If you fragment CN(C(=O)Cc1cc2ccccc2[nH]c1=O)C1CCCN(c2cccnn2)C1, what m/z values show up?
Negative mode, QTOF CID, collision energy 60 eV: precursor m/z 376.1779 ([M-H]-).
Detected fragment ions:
m/z:
184.041; 156.046
Height:
100; 34
Collision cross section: 188.8
